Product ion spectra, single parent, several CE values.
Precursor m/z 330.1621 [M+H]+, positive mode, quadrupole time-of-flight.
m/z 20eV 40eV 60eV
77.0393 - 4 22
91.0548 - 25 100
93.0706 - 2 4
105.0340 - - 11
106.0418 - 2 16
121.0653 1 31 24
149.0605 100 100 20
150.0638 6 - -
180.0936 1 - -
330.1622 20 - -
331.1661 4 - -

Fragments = 149.0605 C9H9O2+; 121.0653 C8H9O+; 105.0340 C7H5O+
Formula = C18H20FN3O2
Smiles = COc1cc(C(=O)N2CCN(c3ncccc3F)CC2)ccc1C
